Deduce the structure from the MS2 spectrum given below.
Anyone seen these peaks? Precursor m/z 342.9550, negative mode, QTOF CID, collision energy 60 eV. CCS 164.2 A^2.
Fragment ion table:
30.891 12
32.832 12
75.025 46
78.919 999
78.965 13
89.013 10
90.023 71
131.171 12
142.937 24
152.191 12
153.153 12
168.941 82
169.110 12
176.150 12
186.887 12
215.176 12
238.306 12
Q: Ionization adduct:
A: [M-H]-
Q: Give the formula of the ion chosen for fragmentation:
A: C12H9BrFN2O2S-
Q: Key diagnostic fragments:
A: 78.919 = bromide
Q: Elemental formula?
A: C12H10BrFN2O2S
Q: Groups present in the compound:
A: aniline nitrogen; sulfonamide; benzene ring; pyridine; aryl fluoride; aryl bromide
Q: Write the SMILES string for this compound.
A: O=S(=O)(Cc1cccc(F)c1)Nc1ccc(Br)cn1
